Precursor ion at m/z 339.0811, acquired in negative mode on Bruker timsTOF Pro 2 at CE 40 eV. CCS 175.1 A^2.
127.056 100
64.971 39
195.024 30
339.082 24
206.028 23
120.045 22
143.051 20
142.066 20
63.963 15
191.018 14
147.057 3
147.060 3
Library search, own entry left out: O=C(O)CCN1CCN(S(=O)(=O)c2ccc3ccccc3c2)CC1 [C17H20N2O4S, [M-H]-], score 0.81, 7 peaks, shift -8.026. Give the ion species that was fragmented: [M-H]-. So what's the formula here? C18H16N2O3S. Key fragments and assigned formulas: 195.024 C8H7N2O2S-, 127.056 C10H7-, 64.971 HO2S-. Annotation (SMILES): NC(=O)c1cccc(CNS(=O)(=O)c2cccc3ccccc23)c1.
